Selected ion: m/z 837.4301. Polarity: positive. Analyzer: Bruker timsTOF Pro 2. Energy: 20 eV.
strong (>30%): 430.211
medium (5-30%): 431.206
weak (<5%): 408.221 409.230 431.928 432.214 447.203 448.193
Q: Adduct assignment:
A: [2M+Na]+
Q: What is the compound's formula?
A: C24H29N3O3
